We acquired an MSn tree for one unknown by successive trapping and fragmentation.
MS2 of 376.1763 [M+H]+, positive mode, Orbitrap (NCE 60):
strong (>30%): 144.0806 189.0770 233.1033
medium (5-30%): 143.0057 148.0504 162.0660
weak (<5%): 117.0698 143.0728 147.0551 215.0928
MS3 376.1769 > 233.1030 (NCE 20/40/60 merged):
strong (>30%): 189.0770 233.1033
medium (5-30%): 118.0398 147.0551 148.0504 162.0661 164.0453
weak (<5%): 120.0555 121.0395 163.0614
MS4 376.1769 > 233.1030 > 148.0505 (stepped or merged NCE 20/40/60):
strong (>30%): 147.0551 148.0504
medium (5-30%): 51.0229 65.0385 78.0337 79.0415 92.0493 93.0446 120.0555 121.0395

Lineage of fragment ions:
C21H22N5O2+ -(C10H9N)-> C11H13N4O2+ -(C4H7NO)-> C7H6N3O+
Proposed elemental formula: C21H21N5O2. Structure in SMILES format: O=c1c2cnc(N3CCOCC3)nc2ccn1CCc1c[nH]c2ccccc12.
